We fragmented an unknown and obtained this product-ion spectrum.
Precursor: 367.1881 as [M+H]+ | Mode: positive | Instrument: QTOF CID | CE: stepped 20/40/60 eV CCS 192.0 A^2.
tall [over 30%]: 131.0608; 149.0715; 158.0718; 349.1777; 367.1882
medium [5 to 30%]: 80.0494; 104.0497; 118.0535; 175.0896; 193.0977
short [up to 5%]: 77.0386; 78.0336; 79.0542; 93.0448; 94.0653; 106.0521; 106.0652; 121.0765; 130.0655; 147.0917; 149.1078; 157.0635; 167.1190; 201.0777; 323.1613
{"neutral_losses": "H2O (water) to 349.1777", "formula": "C19H22N6O2", "rdbe": "12", "smiles": "CC1Cc2c(nn(C)c2C(=O)NCc2cccnc2-n2cccn2)C(C)O1"}
